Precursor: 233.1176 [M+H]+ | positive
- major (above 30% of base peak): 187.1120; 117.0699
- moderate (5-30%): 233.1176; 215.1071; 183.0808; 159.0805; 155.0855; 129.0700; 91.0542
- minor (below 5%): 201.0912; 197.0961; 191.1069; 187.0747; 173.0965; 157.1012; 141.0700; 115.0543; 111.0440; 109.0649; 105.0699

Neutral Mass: 232.1099
Formula: C14H16O3
Precursor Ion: C14H17O3+
Fragments: 215.1071 C14H15O2+; 187.1120 C13H15O+; 155.0855 C12H11+; 117.0699 C9H9+; 91.0542 C7H7+
Class: Phenylpropanoids and polyketides / Kavalactones
Groups: lactone, methoxy, benzene ring
Smiles: COC1=CC(=O)OC(CCc2ccccc2)C1
Name: Dihydrokavain
Main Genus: Piper
Instrument: Orbitrap ID-X
Collision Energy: NCE 20%
